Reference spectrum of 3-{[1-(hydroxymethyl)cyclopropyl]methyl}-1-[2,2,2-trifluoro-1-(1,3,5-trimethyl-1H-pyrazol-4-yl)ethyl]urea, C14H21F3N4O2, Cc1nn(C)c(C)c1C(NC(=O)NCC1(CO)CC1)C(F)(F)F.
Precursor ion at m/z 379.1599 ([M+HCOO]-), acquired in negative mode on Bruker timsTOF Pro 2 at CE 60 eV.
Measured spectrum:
strong (>30%): 126.0555 134.0705 119.0489 134.0739
medium (5-30%): 93.0463 98.0612 131.0514 69.0339 108.0444 146.0702 131.0492 184.0537
weak (<5%): 108.0556
